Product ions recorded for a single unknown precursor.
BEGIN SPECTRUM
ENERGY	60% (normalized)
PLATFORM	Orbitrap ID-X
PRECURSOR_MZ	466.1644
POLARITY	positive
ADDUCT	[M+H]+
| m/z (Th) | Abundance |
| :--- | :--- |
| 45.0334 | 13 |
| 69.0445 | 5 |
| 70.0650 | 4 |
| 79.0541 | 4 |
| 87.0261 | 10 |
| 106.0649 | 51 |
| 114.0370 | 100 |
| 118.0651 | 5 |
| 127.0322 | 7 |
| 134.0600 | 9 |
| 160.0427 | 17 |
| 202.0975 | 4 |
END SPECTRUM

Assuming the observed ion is [M+H]+, M is 466.1644 - 1.0073 = 465.1571 Da.
121 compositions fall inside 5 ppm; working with C21H27N3O7S (+0.3 ppm; RDBE 10).
Explaining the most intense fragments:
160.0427 C6H10NO2S+, loss of C15H18N2O5
134.0600 C8H8NO+, loss of C13H20N2O6S
127.0322 C5H7N2S+, loss of C16H21NO7
118.0651 C8H8N+, loss of C13H20N2O7S
114.0370 C5H8NS+, loss of C16H20N2O7
106.0649 C7H8N+, loss of C14H20N2O7S
87.0261 C4H7S+, loss of C17H21N3O7
69.0445 C3H5N2+, loss of C18H23NO7S
45.0334 C2H5O+, loss of C19H23N3O6S
Possible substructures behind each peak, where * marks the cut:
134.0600 *C(=O)C(N)c1ccccc1
106.0649 *C(N)c1ccccc1
Structure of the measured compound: bacampicillin, C21H27N3O7S, CCOC(=O)OC(C)OC(=O)C1N2C(=O)C(NC(=O)C(N)c3ccccc3)C2SC1(C)C.
